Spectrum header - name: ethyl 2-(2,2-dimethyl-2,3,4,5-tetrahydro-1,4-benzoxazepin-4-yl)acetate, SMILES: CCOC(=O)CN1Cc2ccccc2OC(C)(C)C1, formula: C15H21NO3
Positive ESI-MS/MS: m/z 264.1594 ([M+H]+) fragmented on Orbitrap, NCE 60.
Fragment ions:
42.034 : 8; 55.054 : 24; 56.049 : 18; 67.054 : 6; 79.054 : 12; 84.080 : 100; 95.049 : 7; 107.049 : 38
